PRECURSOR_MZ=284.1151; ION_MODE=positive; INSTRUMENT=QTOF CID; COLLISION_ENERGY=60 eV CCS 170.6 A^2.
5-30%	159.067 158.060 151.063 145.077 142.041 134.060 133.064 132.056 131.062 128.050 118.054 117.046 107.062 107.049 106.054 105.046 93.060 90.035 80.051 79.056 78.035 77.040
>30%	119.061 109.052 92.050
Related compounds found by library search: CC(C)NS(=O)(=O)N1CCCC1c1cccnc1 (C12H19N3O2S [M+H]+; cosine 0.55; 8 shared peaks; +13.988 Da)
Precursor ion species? [M+H]+
Top-ranked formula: C14H13N5O2
Assign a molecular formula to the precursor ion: C14H14N5O2+
Fragment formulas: 109.052 C4H5N4+; 93.060 C6H7N+; 92.050 C6H6N+; 80.051 C5H6N+; 77.040 C6H5+
Putative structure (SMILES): CC(=O)Nc1ccc(Oc2cc(C)nc3ncnn23)cc1
